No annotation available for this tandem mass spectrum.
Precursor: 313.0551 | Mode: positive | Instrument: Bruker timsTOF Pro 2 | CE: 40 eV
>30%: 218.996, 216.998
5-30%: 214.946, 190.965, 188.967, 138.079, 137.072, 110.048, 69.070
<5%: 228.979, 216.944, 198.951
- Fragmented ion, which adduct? [M+H]+
- Which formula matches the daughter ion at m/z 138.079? C7H10N2O+
- For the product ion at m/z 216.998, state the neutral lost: C6H8O
- Which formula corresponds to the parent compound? C13H17BrN2O2
- Groups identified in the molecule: amide; pyridine; aryl bromide
- Canonical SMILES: CCn1cc(Br)c(=O)c(NC(=O)C(C)C2CC2)c1
